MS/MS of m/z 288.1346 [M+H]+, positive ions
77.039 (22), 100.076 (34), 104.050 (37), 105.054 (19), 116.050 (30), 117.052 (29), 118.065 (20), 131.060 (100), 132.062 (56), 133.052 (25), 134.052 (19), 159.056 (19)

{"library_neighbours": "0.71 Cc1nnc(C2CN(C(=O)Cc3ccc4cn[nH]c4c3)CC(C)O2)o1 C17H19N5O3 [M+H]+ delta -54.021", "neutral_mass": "287.1270", "formula": "C15H17N3O3", "precursor_ion": "C15H18N3O3+", "fragments": "131.060 C8H7N2+, 104.050 C7H6N+, 100.076 C5H10NO+", "diagnostic_ions": "100.076 = methylene-morpholinium; 77.039 = phenyl", "name": "1-(morpholin-4-yl)-2-[4-(1H-pyrazol-1-yl)phenoxy]ethan-1-one", "smiles": "O=C(COc1ccc(-n2cccn2)cc1)N1CCOCC1", "instrument": "Bruker timsTOF Pro 2", "collision_energy": "60 eV", "ccs": "174.7"}
